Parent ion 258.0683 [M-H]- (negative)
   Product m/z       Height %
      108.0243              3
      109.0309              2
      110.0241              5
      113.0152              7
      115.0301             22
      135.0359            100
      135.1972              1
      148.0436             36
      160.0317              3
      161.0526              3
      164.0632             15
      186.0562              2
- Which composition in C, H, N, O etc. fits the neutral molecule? C13H10FN3O2
- Fragment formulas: 164.0632 C8H7FN3-, 148.0436 C8H5FN2-, 135.0359 C7H4FN2-, 115.0301 C7H3N2-, 110.0241 C5H4NO2-
- Notes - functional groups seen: amide; benzene ring; furan; imidazole; aryl fluoride
- Any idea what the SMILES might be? O=C(NCc1nc2cc(F)ccc2[nH]1)c1ccoc1
- Instrument: Bruker timsTOF Pro 2
- CE: 60 eV
- Collision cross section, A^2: 166.3
